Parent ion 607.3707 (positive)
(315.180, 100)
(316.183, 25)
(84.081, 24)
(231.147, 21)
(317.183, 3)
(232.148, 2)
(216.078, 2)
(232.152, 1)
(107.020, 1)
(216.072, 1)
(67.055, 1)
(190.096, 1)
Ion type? [2M+Na]+. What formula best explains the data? C15H24N4O2. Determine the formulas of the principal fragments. 315.180 C15H24N4NaO2+, 231.147 C12H20N2NaO+, 84.081 C5H10N+. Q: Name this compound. 1-cyclohexyl-3-[1-(5-methyl-1,2,4-oxadiazol-3-yl)cyclopentyl]urea. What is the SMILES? C1CCC(NC(=O)NC2CCCCC2)(c2noc(C)n2)C1. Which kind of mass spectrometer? Bruker timsTOF Pro 2. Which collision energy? 60 eV. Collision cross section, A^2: 253.8.
